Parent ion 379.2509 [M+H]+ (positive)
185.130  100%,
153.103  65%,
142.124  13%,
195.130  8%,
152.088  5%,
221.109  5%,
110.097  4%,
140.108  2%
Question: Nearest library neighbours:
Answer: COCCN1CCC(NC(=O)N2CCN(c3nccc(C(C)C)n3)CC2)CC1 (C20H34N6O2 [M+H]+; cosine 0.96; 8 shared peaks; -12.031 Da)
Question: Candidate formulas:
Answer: C22H35ClN2O (-0.4 ppm), C20H31FN4O2 (+1.4 ppm), C17H32F2N4O3 (-1.6 ppm), C20H40ClO2P (-4.8 ppm), C16H27FN10 (+8.5 ppm); 31 CHNOPSFCl formulas within 10 ppm
Question: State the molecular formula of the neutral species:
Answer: C20H31FN4O2
Question: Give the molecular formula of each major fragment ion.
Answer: 221.109 C12H14FN2O+, 195.130 C11H16FN2+, 185.130 C9H17N2O2+, 152.088 C9H11FN+, 142.124 C8H16NO+, 110.097 C7H12N+
Question: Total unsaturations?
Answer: 7
Question: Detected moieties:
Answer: methoxy; tertiary amine; aniline nitrogen; urea; benzene ring; piperidine; piperazine
Question: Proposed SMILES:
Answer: COCCN1CCC(NC(=O)N2CCN(c3ccccc3F)CC2C)CC1
Question: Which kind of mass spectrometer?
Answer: Bruker timsTOF Pro 2
Question: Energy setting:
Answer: 40 eV
Question: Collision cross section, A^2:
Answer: 196.6
